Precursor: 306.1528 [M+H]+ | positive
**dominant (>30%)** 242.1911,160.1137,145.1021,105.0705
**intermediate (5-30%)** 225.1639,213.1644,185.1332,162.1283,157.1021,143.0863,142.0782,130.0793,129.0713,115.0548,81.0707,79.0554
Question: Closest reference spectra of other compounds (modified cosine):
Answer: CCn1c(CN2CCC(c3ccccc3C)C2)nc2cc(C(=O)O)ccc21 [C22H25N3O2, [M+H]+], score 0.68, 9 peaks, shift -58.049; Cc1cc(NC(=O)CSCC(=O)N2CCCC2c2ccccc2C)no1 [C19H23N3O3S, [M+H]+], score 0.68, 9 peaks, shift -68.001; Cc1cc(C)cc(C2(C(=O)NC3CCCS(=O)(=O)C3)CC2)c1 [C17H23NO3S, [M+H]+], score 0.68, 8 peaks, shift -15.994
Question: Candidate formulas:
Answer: C17H23NO2S (+1.9 ppm), C9H19N7O5 (+2.5 ppm), C7H21F2N7O2S (+3.2 ppm), C12H23F4NOS (+6.1 ppm), C10H20FN7OS (+6.9 ppm); 25 CHNOPSFCl formulas within 10 ppm
Question: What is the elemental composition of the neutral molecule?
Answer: C17H23NO2S
Question: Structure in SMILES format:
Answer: C1(C)CN(S(=O)(=O)CC2CC23CC3)C1c1cccc(C)c1
Question: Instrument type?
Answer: Bruker timsTOF Pro 2
Question: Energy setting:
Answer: 20/40/60 eV combined
Question: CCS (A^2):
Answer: 258.0
